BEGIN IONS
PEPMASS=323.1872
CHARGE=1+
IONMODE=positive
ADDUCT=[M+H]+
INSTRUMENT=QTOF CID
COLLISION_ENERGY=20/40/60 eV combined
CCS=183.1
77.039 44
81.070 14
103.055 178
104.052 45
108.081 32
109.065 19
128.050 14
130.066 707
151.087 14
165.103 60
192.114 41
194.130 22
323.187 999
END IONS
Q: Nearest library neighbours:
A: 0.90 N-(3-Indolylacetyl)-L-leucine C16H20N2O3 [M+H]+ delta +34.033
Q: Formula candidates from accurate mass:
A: C19H22N4O (+1.7 ppm), C11H26N6O3S (+3.8 ppm), C15H30O5S (-4.6 ppm), C16H32ClO2P (-9.1 ppm); 25 CHNOPSFCl formulas within 10 ppm
Q: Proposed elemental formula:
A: C19H22N4O
Q: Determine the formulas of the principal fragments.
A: 192.114 C10H14N3O+; 165.103 C9H13N2O+; 130.066 C9H8N+; 108.081 C7H10N+; 104.052 C7H6N+; 103.055 C8H7+; 77.039 C6H5+
Q: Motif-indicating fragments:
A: 77.039 = phenyl
Q: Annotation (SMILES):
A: Cc1nnc(C23CCCC2CN(Cc2ccc(C#N)cc2C)C3)o1
